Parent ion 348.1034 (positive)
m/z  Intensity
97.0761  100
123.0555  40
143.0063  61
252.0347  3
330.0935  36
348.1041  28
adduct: [M+H]+
candidate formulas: C19H16F3NS (+1.6 ppm), C16H15ClFN5O (+3.5 ppm), C15H15FN5O2P (+4.0 ppm), C13H13N7O5 (-4.9 ppm); 44 CHNOPSFCl formulas within 5 ppm
formula: C16H15ClFN5O
precursor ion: C16H16ClFN5O+
fragments: 330.0935 C16H14ClFN5+, 252.0347 C11H8ClFN3O+, 143.0063 C7H5ClF+, 123.0555 C6H7N2O+, 97.0761 C5H9N2+
smiles: Cc1nn(C)cc1C(=O)Nc1ccn(Cc2c(F)cccc2Cl)n1
instrument: Orbitrap ID-X
collision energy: 30% (normalized)
